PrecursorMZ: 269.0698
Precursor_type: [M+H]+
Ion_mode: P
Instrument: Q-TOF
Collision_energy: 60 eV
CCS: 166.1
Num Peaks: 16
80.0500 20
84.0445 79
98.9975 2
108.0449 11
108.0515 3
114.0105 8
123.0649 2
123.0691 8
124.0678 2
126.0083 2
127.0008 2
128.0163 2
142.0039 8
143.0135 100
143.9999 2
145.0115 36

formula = C12H13ClN2O3
name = N-(5-chloro-2-methoxyphenyl)-5-oxopyrrolidine-2-carboxamide
smiles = COc1ccc(Cl)cc1NC(=O)C1CCC(=O)N1
